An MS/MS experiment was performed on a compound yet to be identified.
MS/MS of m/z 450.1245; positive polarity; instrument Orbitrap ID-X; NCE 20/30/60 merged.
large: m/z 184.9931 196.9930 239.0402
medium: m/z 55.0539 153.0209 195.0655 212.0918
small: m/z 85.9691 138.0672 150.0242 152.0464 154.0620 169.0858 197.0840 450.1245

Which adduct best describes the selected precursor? [M+H]+. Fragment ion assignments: 239.0402 C11H12ClN2S+; 212.0918 C10H14NO4+; 196.9930 C8H6ClN2S+; 195.0655 C10H11O4+; 184.9931 C7H6ClN2S+; 169.0858 C9H13O3+; 153.0209 C7H6ClN2+; 55.0539 C4H7+. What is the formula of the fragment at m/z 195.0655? C10H11O4+. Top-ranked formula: C21H24ClN3O4S. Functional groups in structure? amide, methoxy, aniline nitrogen, benzene ring, pyrrolidine, aryl chloride. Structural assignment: C1CCCN1c1c(Cl)cccc1NC(=S)NC(=O)c1cc(OC)c(OC)c(OC)c1.
